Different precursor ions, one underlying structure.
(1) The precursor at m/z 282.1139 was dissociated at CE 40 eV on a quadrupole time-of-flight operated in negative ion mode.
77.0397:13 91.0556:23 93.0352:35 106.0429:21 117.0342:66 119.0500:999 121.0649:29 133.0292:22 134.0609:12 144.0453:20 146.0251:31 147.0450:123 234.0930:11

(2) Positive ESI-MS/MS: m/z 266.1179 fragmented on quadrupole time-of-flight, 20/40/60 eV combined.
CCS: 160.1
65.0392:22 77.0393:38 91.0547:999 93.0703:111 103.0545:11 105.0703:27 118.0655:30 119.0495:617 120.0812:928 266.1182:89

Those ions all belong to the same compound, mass 283.1212 from 282.1139 as [M-H]-, 283.1212 from 266.1179 as [M+H-H2O]+.
formula	C17H17NO3
fragments	from the [M-H]- precursor, 147.0450 C9H7O2-, 146.0251 C8H4NO2-, 119.0500 C8H7O-, 117.0342 C8H5O-, 93.0352 C6H5O-
smiles	O=C(NCc1ccccc1CO)C1COc2ccccc21
